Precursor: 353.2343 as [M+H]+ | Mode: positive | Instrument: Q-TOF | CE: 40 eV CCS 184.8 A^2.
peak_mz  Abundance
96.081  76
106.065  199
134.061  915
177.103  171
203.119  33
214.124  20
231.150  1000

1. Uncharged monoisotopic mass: 352.2263
2. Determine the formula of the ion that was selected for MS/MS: C21H29N4O+
3. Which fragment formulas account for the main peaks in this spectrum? 231.150 C14H19N2O+, 134.061 C8H8NO+, 106.065 C7H8N+
4. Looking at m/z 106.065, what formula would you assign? C7H8N+
5. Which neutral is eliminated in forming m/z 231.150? C7H10N2
6. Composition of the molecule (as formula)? C21H28N4O
7. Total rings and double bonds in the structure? 10
8. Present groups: amide; tertiary amine; benzene ring; pyridine
9. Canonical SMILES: CN(Cc1ccccn1)C1CCCN(Cc2ccc(C(N)=O)cc2)CC1
